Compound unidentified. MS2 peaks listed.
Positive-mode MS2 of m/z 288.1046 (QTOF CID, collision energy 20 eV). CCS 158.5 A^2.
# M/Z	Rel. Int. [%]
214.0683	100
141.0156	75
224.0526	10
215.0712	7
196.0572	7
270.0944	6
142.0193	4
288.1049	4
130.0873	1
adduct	[M+H]+
precursor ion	C13H16F2NO4+
formula	C13H15F2NO4
smiles	CCOC(=O)C(C)(O)CNC(=O)c1ccc(F)cc1F
